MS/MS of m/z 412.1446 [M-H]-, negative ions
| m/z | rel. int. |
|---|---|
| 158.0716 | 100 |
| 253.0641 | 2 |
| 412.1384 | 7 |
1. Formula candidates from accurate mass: C20H23N5O3S (-0.7 ppm), C14H26Cl2FN7O2 (+2.3 ppm), C22H24ClF4N (-3.5 ppm); 68 CHNOPSFCl formulas within 5 ppm
2. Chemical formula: C20H23N5O3S
3. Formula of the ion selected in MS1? C20H22N5O3S-
4. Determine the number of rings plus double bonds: 12
5. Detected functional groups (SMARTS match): amide, sulfonamide, benzene ring, pyridine, pyrazole
6. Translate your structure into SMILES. n1c(-c2cccnc2)cc(C)n1CCNC(=O)c1ccc(S(=O)(=O)N(C)C)cc1
7. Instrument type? Orbitrap ID-X
8. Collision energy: 30% (normalized)
